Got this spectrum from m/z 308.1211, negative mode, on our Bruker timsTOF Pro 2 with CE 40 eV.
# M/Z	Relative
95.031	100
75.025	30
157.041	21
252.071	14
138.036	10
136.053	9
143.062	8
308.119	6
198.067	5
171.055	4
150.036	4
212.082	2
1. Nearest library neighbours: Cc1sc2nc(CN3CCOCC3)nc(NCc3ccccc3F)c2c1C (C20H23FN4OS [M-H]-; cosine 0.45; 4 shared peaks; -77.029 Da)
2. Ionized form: [M-H]-
3. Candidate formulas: C18H16FN3O (+2.1 ppm), C7H19ClF3N7O (-2.6 ppm), C10H20FN5O3S (+4.2 ppm), C10H20F5N3S (-4.6 ppm), C14H25Cl2NO2 (+6.9 ppm); 33 CHNOPSFCl formulas within 10 ppm
4. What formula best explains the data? C18H16FN3O
5. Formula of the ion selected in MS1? C18H15FN3O-
6. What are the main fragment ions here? 198.067 C11H8N3O-, 138.036 C7H5FNO-, 136.053 C6H6N3O-, 95.031 C6H4F-, 75.025 C6H3-
7. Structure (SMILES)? Cc1nn(-c2ccccc2)c(C)c1NC(=O)c1cccc(F)c1
